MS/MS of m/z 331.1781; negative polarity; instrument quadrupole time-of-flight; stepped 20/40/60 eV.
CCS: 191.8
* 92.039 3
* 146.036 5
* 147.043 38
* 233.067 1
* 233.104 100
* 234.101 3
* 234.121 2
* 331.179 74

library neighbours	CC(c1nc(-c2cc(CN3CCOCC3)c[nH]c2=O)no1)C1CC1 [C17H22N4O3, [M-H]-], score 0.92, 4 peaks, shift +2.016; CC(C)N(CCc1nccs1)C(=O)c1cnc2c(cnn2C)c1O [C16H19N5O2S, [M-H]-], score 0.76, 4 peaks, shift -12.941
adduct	[M-H]-
neutral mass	332.1848
formula	C17H24N4O3
fragments	233.104 C11H13N4O2-; 146.036 C7H4N3O-; 92.039 C5H4N2-
smiles	CCC(C)Cc1nc(-c2cc(CN3CCOCC3)c[nH]c2=O)no1
